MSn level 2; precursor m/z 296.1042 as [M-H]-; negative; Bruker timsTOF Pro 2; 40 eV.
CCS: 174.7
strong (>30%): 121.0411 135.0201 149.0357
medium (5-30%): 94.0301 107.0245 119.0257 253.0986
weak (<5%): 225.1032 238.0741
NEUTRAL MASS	297.1113
PRECURSOR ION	C16H14N3O3-
FRAGMENTS	149.0357 C7H5N2O2-; 135.0201 C6H3N2O2-; 121.0411 C6H5N2O-; 119.0257 C6H3N2O-; 107.0245 C5H3N2O-
FORMULA	C16H15N3O3
SMILES	CCc1cccc(NC(=O)Cn2c(=O)oc3cccnc32)c1
NAME	N-(3-ethylphenyl)-2-{2-oxo-2H,3H-[1,3]oxazolo[4,5-b]pyridin-3-yl}acetamide
